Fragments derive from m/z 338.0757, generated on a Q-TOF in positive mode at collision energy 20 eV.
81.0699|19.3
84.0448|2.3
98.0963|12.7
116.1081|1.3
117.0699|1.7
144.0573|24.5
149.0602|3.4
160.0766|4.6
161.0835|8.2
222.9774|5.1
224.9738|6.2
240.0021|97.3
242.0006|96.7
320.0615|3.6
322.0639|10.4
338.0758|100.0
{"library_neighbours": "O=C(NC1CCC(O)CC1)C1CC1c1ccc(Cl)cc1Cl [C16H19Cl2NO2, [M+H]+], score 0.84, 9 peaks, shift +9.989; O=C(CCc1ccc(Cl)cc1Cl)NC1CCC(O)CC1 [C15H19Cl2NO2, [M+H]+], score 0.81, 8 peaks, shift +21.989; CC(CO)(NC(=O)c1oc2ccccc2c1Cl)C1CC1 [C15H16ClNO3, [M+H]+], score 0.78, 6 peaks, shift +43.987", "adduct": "[M+H]+", "formula": "C16H20BrNO2", "smiles": "O=C(NC1CCC(O)CC1)C1CC1c1ccc(Br)cc1"}
